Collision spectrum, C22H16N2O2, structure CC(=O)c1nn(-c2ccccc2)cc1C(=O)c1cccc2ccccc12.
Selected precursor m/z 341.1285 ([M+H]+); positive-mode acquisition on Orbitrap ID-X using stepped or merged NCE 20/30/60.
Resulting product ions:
- +++ [above 30% of base peak]: 213.0659 [C12H9N2O2+]
- ++ [5-30%]: 43.0178 [C2H3O+] 171.0552 [C10H7N2O+] 341.1286 [C22H17N2O2+]
- + [below 5%]: 104.0493
